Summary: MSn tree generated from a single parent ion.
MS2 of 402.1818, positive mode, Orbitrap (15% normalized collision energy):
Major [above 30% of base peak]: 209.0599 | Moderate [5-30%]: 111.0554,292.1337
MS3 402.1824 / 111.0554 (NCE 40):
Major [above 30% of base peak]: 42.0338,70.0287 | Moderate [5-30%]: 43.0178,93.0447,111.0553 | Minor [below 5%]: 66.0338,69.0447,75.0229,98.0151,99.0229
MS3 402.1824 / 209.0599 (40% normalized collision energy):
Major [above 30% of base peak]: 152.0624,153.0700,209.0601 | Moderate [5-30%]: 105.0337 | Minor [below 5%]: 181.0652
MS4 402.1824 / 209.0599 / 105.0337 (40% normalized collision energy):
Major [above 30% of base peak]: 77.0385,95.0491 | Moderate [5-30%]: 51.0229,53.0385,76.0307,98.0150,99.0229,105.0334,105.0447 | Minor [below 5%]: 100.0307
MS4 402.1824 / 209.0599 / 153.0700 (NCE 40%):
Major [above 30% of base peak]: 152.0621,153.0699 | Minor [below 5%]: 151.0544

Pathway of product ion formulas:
C24H24N3O3+, minus C19H17NO2 gives C5H7N2O+
C24H24N3O3+, minus C10H15N3O gives C14H9O2+, minus C7H4O gives C7H5O+
C24H24N3O3+, minus C10H15N3O gives C14H9O2+, minus C2O2 gives C12H9+
{"adduct": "[M+H]+", "formula": "C24H23N3O3", "smiles": "C1CN(C(=O)c2ccccc2C(=O)c2ccccc2)CCC1Oc1ccnc(C)n1"}
